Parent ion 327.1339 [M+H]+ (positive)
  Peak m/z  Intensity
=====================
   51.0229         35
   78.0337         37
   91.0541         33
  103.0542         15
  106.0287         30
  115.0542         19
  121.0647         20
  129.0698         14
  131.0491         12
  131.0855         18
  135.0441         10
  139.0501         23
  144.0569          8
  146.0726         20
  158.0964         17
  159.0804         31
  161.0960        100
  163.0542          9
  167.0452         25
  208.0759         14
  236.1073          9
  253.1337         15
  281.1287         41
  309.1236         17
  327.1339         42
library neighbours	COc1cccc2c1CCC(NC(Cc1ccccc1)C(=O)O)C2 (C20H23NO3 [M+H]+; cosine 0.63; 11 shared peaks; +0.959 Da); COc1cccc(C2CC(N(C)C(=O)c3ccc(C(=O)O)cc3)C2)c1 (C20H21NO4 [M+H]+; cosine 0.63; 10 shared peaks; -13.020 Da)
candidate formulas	C18H18N2O4 (-0.1 ppm), C14H22F3O3P (+2.3 ppm), C11H24ClN4O3P (-2.5 ppm), C13H18F4N2O3 (+3.9 ppm); 26 CHNOPSFCl formulas within 5 ppm
formula	C18H18N2O4
fragments	281.1287 C17H17N2O2+, 161.0960 C11H13O+, 78.0337 C5H4N+
smiles	COc1ccc(C(NC(=O)c2cc(C(=O)O)ccn2)C2CC2)cc1
instrument	Orbitrap ID-X, MSn scans merged into one pseudo-MS2
collision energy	stepped or merged NCE 20/30/40/60
